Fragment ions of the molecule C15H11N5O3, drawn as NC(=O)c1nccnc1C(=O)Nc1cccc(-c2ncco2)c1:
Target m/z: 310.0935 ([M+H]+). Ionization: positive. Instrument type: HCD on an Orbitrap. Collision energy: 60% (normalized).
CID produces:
BIG PEAKS [30-100%] at m/z 97.0395 116.0493 [C8H6N+] 144.0442 [C9H6NO+] 161.0708 [C9H9N2O+] 171.0553 [C10H7N2O+].
MID-SIZE PEAKS [5-30%] at m/z 52.0181 [C3H2N+] 79.0289 [C4H3N2+] 89.0384 106.0649 132.0680 [C8H8N2+] 177.0659 187.0502 [C10H7N2O2+].
